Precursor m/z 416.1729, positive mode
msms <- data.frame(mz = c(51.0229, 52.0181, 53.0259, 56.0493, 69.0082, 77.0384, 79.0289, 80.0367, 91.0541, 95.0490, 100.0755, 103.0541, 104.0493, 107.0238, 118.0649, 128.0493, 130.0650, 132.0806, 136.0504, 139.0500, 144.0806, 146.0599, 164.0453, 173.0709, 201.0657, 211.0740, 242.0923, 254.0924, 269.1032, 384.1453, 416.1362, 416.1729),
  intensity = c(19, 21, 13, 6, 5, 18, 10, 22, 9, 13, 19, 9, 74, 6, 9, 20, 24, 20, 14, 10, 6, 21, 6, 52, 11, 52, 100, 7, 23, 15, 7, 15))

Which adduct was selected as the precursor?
[M+H]+
Formula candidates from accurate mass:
C14H26N9O2PS (-2.8 ppm), C23H21N5O3 (+2.9 ppm), C21H18FN9 (-3.1 ppm), C15H26ClN9OS (-3.2 ppm), C19H26FNO8 (+3.3 ppm); 62 CHNOPSFCl formulas within 5 ppm
Empirical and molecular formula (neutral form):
C23H21N5O3
Assign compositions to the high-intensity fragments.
269.1032 C14H13N4O2+, 146.0599 C9H8NO+, 132.0806 C9H10N+, 130.0650 C9H8N+, 128.0493 C9H6N+, 104.0493 C7H6N+, 77.0384 C6H5+, 52.0181 C3H2N+
rdbe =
16
Enter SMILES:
COCc1cc2nn(CC(=O)N3CCc4ccccc43)c(=O)n2c(-c2ccccc2)n1
Which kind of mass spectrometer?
Orbitrap ID-X, MSn scans merged into one pseudo-MS2
Which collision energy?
stepped or merged NCE 20/30/40/60
